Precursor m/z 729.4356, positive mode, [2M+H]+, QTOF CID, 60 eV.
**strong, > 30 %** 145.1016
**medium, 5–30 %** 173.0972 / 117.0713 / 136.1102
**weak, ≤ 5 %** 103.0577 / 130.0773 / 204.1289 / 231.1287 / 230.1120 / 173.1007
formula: C23H28N2O2
smiles: C1CCC1(C(=O)NCC(=O)Nc1c(C)cc(C)cc1C)c1cccc(C)c1
name: 2-{[1-(3-methylphenyl)cyclobutyl]formamido}-N-(2,4,6-trimethylphenyl)acetamide
